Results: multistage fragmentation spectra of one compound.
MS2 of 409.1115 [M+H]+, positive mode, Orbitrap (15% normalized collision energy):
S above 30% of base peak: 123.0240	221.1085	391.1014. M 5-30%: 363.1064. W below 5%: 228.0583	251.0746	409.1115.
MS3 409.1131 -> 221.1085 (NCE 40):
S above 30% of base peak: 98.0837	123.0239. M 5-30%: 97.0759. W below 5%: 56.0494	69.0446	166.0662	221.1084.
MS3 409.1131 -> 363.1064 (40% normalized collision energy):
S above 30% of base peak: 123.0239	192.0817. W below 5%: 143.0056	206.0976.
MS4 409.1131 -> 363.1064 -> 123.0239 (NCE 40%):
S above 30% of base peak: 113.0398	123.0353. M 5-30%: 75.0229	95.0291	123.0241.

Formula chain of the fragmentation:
C20H20ClF2N2O3+ -(C8H6ClFO2)-> C12H14FN2O+
C20H20ClF2N2O3+ -(CH2O2)-> C19H18ClF2N2O+ -(C12H14ClFN2)-> C7H4FO+
{"formula": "C20H19ClF2N2O3", "smiles": "O=C(c1ccc(F)cc1)N1CCCN(C(=O)C(O)c2ccc(Cl)cc2F)CC1"}
